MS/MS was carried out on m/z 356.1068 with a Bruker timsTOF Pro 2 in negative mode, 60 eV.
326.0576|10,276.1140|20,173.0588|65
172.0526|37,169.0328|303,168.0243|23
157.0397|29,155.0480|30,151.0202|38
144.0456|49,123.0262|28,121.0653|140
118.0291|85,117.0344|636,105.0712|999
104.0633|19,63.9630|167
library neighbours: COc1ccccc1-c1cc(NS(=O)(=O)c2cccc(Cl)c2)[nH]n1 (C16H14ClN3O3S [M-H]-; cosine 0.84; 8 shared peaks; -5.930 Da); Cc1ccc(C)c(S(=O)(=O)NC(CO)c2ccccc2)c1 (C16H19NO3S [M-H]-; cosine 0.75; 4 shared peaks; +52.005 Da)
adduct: [M-H]-
formula: C18H19N3O3S
fragments: 169.0328 C8H9O2S-; 144.0456 C9H6NO-; 105.0712 C8H9-; 63.9630 O2S-
smiles: COc1ccccc1-c1cc(NS(=O)(=O)c2ccc(C)cc2C)[nH]n1
